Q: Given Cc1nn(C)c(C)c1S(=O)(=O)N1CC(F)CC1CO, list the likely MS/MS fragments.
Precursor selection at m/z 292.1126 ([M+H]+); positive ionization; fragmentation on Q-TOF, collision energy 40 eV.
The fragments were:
(68.0496 0.06) "C4H6N+" | (80.0497 0.07) "C5H6N+" | (82.0654 0.18) "C5H8N+" | (88.0556 0.04) "C4H7FN+" | (94.0653 0.06) "C6H8N+" | (95.0605 0.04) "C5H7N2+" | (102.0717 0.28) "C5H9FN+" | (109.0764 0.36) "C6H9N2+" | (110.0840 0.80) "C6H10N2+" | (111.0912 0.44) "C6H11N2+" | (118.0667 0.03) "C5H9FNO+" | (120.0817 0.03) "C5H11FNO+" | (125.0712 0.30) | (155.0267 0.06) "C6H7N2OS+" | (173.0381 1.00) "C6H9N2O2S+" | (175.0345 0.06)
